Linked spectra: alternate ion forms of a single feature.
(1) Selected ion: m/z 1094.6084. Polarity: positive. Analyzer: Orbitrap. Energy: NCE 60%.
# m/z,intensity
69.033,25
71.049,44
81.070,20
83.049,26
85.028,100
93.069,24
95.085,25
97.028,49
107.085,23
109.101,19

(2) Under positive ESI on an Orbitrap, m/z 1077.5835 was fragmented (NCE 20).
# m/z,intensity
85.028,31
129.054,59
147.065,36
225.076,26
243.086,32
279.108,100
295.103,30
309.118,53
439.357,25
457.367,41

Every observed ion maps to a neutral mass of 1076.5746 from 1094.6084 as [M+NH4]+, 1076.5762 from 1077.5835 as [M+H]+.
Anyone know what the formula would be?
C53H88O22
Key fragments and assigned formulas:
from the [M+NH4]+ precursor, 97.028 C5H5O2+; 85.028 C4H5O2+; 83.049 C5H7O+; 71.049 C4H7O+; 69.033 C4H5O+
Which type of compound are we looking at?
Lipids and lipid-like molecules > Prenol lipids > Triterpenoids
Which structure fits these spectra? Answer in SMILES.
CC1OC(OC2C(OC3COC(OC4CCC5(C)C(CCC6(C)C5CCC57OCC8(CCC(C)(CO)CC85)C(O)CC67C)C4(C)C)C(OC4OC(CO)C(O)C(O)C4O)C3O)OC(CO)C(O)C2O)C(O)C(O)C1O
Which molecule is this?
ardisicrenoside A
